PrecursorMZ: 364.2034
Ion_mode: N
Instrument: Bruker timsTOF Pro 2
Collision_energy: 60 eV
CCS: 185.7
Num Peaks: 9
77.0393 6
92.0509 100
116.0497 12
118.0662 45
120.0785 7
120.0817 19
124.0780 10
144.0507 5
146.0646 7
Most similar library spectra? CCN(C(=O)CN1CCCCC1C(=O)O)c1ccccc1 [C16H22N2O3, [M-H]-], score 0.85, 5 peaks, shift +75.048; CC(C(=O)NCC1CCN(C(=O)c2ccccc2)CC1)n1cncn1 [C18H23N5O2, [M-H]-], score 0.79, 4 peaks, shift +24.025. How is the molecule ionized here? [M-H]-. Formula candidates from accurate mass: C22H27N3O2 (+1.0 ppm), C16H33Cl2N5 (-1.7 ppm), C19H31N3O2S (-8.3 ppm); 33 CHNOPSFCl formulas within 10 ppm. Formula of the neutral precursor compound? C22H27N3O2. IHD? 11. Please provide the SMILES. c1ccccc1NC(=O)C1CCCN(CC(=O)N(CC)c2ccccc2)C1.
